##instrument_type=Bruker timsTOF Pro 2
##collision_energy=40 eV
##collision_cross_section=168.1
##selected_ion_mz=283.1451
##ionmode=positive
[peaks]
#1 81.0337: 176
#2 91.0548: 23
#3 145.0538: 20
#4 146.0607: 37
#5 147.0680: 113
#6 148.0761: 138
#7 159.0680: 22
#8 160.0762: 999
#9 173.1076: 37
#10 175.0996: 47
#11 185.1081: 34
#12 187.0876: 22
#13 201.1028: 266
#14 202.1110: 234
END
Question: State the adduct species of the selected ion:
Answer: [M+H-H2O]+
Question: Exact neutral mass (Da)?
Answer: 300.1474
Question: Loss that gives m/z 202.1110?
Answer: C5H5O
Question: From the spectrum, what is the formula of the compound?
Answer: C17H20N2O3
Question: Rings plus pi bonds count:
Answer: 9
Question: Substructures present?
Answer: amide, phenol, tertiary amine, benzene ring, piperazine, furan
Question: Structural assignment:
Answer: O=C(Cc1ccccc1O)N1CCN(Cc2ccco2)CC1
